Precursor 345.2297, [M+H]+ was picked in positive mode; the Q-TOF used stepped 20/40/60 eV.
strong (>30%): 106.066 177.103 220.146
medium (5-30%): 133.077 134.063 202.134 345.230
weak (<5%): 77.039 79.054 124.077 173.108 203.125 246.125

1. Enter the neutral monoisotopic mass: 344.2212
2. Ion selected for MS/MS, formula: C19H29N4O2+
3. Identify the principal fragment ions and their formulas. 220.146 C12H18N3O+, 202.134 C12H16N3+, 177.103 C10H13N2O+, 133.077 C8H9N2+, 106.066 C7H8N+
4. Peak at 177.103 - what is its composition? C10H13N2O+
5. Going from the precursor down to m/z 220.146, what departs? C7H11NO
6. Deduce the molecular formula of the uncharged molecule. C19H28N4O2
7. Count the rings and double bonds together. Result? 8
8. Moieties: amide; urea; pyridine; piperazine
9. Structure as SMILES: CCc1ccnc(C(=O)N2CCN(C(=O)NC3CCCCC3)CC2)c1
